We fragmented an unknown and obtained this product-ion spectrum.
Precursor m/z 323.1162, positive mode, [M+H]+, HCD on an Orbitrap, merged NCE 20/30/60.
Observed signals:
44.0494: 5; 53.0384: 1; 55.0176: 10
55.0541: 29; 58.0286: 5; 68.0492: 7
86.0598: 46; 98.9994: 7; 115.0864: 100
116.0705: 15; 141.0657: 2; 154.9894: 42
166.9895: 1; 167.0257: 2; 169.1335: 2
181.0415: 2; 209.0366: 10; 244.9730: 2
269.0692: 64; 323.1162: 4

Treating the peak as [M+H]+ leaves a neutral of 323.1162 - 1.0073 = 322.1089 Da.
Mass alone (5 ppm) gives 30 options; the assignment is C16H19ClN2O3, error +1.6 ppm, RDBE 8.
Annotated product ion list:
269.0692 C12H14ClN2O3+, loss of C4H6
209.0366 C11H10ClO2+, loss of C5H10N2O
154.9894 C7H4ClO2+, loss of C9H16N2O
115.0864 C5H11N2O+, loss of C11H9ClO2
98.9994 C5H4Cl+, loss of C11H16N2O3
86.0598 C4H8NO+, loss of C12H12ClNO2
68.0492 C4H6N+, loss of C12H14ClNO3
55.0541 C4H7+, loss of C12H13ClN2O3
55.0176 C3H3O+, loss of C13H17ClN2O2
Matched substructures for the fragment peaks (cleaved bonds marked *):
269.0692 *Oc1cccc(Cl)c1C(=O)N1CC(C(=O)NC)C1
209.0366 *C(=O)c1c(Cl)cccc1OCC1CC1
154.9894 *Oc1cccc(Cl)c1C(*)=O
115.0864 *N1CC(C(=O)NC)C1
Annotation: Clc1cccc(OCC2CC2)c1C(=O)N1CC(C(=O)NC)C1, C16H19ClN2O3
